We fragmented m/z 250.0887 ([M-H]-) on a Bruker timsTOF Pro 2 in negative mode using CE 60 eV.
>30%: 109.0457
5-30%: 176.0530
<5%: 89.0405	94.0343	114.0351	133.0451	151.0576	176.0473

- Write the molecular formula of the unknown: C13H14FNO3
- Identify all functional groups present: carboxylic acid, amide, benzene ring, aryl fluoride
- What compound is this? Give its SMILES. Cc1cc(C(=O)NC2(C(=O)O)CCC2)ccc1F
